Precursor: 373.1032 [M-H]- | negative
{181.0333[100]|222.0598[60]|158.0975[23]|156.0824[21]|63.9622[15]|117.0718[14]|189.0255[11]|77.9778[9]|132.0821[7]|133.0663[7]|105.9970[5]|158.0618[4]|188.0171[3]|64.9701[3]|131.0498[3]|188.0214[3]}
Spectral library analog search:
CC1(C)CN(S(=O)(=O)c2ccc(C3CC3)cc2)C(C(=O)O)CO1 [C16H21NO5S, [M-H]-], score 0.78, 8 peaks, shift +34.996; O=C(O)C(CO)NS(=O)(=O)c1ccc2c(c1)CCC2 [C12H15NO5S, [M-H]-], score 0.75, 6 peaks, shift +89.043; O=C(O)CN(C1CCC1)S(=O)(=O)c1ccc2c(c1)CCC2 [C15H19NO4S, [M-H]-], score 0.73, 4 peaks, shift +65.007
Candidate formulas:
C13H18F4N2O6 (+1.0 ppm), C19H19FN2O3S (+1.2 ppm), C12H20ClN8O2P (-8.2 ppm); 136 CHNOPSFCl formulas within 10 ppm
Assigned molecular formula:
C19H19FN2O3S
Assigned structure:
O=C1C(NS(=O)(=O)c2ccc3c(c2)CCC3)CCN1c1ccccc1F
Instrument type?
Bruker timsTOF Pro 2
Which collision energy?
60 eV
Collision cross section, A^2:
190.8
